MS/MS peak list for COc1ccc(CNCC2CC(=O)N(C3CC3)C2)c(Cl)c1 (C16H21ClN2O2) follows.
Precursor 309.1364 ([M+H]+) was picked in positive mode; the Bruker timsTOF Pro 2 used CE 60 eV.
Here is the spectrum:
65.0390 7 C5H5+
75.0218 2
77.0390 11 C6H5+
89.0383 8
91.0543 66
92.0619 7
105.0336 5
105.0365 2
112.0076 30
114.0005 2
120.0563 2
125.0155 14
155.0261 100
Ion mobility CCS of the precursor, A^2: 169.7
